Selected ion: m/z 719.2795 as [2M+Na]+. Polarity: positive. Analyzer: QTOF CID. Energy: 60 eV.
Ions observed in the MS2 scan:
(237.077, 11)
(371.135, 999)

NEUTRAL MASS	348.1447
FORMULA	C17H16N8O
SMILES	Cc1ccnc2nc(C(=O)Nc3ccn(CCc4ccccn4)n3)nn12
